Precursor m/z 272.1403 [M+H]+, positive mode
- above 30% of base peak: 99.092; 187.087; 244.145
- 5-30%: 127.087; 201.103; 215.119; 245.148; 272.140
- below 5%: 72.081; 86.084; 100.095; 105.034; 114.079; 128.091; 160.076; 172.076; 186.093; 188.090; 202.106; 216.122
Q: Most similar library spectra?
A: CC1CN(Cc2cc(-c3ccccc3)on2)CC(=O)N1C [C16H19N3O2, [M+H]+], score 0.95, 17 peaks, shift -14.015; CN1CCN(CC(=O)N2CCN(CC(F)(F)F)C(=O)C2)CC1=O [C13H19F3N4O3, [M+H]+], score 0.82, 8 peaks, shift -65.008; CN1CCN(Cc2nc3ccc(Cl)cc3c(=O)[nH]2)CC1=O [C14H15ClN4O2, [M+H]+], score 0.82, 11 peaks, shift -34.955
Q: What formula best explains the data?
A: C15H17N3O2
Q: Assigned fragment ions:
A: 244.145 C14H18N3O+, 201.103 C12H13N2O+, 187.087 C11H11N2O+, 127.087 C6H11N2O+, 99.092 C5H11N2+
Q: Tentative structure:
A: CC1CN(Cc2cc(-c3ccccc3)on2)CC(=O)N1
Q: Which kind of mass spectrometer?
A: Bruker timsTOF Pro 2
Q: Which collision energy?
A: 20 eV
